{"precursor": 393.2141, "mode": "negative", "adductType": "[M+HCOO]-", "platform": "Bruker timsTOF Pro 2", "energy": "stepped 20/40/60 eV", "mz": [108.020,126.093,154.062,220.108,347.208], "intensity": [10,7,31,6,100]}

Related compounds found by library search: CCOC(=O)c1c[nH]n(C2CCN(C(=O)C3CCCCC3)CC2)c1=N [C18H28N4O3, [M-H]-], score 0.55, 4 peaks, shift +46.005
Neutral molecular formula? C18H28N4O3
Parent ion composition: C19H29N4O5-
Fragment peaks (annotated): 347.208 C18H27N4O3-, 220.108 C11H14N3O2-, 154.062 C6H8N3O2-, 126.093 C7H12NO-, 108.020 C4H2N3O-
Predicted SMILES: C1CCC(C)(C(=O)N2CCC(n3[nH]cc(C(=O)OCC)c3=N)CC2)C1
Molecule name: ethyl 3-imino-2-[1-(1-methylcyclopentanecarbonyl)piperidin-4-yl]-2,3-dihydro-1H-pyrazole-4-carboxylate
